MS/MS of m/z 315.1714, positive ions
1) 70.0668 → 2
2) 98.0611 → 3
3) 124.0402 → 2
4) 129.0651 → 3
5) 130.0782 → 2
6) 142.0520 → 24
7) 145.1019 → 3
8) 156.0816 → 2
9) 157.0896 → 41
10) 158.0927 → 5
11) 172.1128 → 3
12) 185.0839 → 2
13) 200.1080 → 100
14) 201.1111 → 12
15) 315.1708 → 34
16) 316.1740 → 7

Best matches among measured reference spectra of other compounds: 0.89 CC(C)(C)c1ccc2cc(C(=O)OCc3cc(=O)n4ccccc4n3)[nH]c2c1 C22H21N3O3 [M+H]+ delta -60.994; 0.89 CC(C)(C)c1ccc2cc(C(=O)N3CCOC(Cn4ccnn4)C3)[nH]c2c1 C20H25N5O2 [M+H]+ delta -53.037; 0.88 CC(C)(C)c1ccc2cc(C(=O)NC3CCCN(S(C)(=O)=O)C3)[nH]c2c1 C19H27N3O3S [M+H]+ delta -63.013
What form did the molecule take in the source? [M+H]+
Possible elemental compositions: C18H22N2O3 (+3.4 ppm), C13H23ClN6O (+6.2 ppm), C15H26N2O3S (-7.3 ppm); 36 CHNOPSFCl formulas within 10 ppm
What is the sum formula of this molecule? C18H22N2O3
SMILES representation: CC(C)(C)c1ccc2cc(C(=O)N3CCC(C(=O)O)C3)[nH]c2c1
Instrument: Bruker timsTOF Pro 2
CE: 20/40/60 eV combined
CCS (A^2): 183.7
